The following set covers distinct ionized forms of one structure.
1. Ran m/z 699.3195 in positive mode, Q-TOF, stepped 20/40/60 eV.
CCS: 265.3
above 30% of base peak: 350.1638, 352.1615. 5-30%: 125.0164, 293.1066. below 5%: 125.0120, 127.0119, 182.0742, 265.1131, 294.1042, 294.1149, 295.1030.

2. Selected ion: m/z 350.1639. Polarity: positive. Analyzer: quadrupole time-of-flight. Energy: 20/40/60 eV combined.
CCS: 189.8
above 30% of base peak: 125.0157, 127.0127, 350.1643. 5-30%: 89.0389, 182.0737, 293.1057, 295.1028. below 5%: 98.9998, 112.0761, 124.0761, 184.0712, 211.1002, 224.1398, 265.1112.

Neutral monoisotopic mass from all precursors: 349.1561 from 699.3195 as [2M+H]+, 349.1566 from 350.1639 as [M+H]+.
formula: C18H24ClN3O2
fragments: from the [2M+H]+ precursor, 350.1638 C18H25ClN3O2+; 182.0742 C10H13ClN+; 125.0164 C7H6Cl+
smiles: CCN1CC(C(=O)N2CCN(Cc3ccccc3Cl)CC2)CC1=O
name: 4-{4-[(2-chlorophenyl)methyl]piperazine-1-carbonyl}-1-ethylpyrrolidin-2-one
